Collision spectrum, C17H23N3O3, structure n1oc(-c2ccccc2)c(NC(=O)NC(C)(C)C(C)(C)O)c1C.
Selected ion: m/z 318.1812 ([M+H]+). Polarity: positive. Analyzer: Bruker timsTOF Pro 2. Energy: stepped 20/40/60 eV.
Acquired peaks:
# STRONG
300.1709; 134.0607
# MEDIUM
100.1127; 218.0927; 106.0659; 105.0342; 83.0860; 77.0389
CCS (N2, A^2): 171.5
